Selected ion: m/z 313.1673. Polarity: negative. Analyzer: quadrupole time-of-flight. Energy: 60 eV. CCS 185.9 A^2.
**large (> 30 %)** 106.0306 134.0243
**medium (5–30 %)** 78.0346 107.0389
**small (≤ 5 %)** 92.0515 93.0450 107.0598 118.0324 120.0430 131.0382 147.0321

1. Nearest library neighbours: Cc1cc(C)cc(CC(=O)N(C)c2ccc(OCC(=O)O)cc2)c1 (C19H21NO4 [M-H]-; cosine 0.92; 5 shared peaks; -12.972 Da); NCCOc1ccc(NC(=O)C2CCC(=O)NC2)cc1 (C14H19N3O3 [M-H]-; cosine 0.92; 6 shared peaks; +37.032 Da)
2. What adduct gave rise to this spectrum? [M-H]-
3. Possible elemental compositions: C8H24FN8O2P (+0.6 ppm), C17H22N4O2 (+1.0 ppm), C14H23FN4O3 (-2.7 ppm), C10H27FN6S2 (+7.4 ppm), C10H27N4O5P (+8.5 ppm); 29 CHNOPSFCl formulas within 10 ppm
4. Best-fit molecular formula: C17H22N4O2
5. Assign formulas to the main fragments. 134.0243 C7H4NO2-, 106.0306 C6H4NO-, 78.0346 C5H4N-
6. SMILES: CCOc1ccc(NC(=O)CN2Cc3c[nH]nc3C(C)C2)cc1
